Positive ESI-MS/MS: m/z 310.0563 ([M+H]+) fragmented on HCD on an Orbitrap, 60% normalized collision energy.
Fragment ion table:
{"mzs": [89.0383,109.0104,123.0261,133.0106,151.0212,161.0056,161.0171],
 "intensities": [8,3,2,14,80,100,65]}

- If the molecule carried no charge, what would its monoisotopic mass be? 309.0493
- Which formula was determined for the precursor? C14H16NO3S2+
- Which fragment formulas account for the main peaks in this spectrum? 161.0056 C9H5OS+, 133.0106 C8H5S+
- Assigned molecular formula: C14H15NO3S2
- Total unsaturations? 8
- Report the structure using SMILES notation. CS(=O)(=O)C1CCN(C(=O)c2ccc3sccc3c2)C1
